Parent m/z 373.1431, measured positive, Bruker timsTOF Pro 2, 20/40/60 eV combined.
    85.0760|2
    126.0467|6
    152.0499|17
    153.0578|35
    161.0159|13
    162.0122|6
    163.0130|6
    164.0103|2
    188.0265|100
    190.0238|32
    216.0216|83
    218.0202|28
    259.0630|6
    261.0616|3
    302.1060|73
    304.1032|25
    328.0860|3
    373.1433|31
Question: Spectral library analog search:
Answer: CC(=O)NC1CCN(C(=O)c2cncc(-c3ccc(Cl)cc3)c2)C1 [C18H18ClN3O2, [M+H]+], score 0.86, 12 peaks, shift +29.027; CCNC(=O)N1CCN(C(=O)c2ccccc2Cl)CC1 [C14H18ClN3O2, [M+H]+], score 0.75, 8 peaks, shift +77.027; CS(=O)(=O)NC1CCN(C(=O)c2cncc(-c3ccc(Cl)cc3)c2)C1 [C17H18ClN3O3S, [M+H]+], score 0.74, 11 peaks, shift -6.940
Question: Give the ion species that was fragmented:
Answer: [M+H]+
Question: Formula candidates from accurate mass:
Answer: C19H21ClN4O2 (+1.4 ppm), C18H21N4O3P (+1.9 ppm), C12H15F3N10O (-6.5 ppm), C15H25N4O3PS (-7.2 ppm); 106 CHNOPSFCl formulas within 10 ppm
Question: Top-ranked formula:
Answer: C19H21ClN4O2
Question: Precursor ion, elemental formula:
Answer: C19H22ClN4O2+
Question: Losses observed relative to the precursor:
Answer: C2H7N (dimethylamine or ethylamine) to 328.0860
Question: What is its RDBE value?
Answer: 11
Question: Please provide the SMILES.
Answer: CCNC(=O)N1CCN(C(=O)c2cncc(-c3ccc(Cl)cc3)c2)CC1
